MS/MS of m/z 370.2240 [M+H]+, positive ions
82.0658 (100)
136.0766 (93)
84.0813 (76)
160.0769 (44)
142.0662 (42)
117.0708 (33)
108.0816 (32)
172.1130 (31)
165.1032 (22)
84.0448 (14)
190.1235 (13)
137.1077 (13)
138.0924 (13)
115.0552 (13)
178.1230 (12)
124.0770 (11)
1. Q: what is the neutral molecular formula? C20H27N5O2
2. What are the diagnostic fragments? 84.0813 = tetrahydropyridinium (piperidine type)
3. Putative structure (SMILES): Cc1c(C(=O)N2CCOC(C)(c3ccccc3)C2)nnn1C1CCNCC1
4. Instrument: Bruker timsTOF Pro 2
5. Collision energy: 40 eV
6. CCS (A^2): 195.2
